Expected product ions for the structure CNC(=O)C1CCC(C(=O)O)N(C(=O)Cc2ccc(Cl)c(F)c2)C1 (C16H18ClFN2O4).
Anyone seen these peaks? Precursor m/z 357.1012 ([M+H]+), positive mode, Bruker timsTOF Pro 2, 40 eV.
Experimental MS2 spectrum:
+++ (above 30% of base peak): 110.0613	141.1021 [C7H13N2O+]	145.0092 [C9H2FO+]	158.0796 [C7H12NO3+]
++ (5-30%): 143.0079	187.1106
+ (below 5%): 182.9813	215.1198	222.1200	251.9943	344.0961
CCS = 249.8
